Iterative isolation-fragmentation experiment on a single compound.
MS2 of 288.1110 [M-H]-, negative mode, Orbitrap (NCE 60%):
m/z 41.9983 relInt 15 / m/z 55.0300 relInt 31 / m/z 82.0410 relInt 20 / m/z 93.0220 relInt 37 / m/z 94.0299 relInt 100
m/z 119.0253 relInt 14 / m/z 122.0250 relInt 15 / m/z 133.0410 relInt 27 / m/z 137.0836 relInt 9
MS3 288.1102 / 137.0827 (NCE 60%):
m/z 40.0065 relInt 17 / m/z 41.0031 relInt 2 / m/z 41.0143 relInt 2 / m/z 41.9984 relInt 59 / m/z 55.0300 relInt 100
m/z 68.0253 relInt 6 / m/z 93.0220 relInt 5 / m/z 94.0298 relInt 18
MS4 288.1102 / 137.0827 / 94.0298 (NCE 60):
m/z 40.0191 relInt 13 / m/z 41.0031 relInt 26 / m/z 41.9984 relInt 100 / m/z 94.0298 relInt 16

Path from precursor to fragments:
C13H14N5O3-, minus C7H5NO3 gives C6H9N4-
FORMULA: C13H15N5O3
SMILES: Cn1ncnc1C1COCCN1C(=O)c1ccc(=O)[nH]c1
